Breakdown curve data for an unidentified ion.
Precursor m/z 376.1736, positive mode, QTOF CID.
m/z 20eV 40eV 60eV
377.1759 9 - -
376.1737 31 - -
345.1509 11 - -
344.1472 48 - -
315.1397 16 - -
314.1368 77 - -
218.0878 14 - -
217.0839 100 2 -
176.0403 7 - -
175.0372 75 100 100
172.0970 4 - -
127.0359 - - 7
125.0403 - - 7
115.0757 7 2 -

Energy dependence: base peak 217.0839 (C11H12F3O+) at low CE -> 175.0372 (C8H6F3O+) at high CE.
Question: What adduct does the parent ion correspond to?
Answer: [M+H]+
Question: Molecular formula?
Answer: C18H24F3NO4
Question: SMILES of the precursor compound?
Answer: COC1(C(=O)NCc2ccc(OC(C)C)cc2C(F)(F)F)CCOCC1
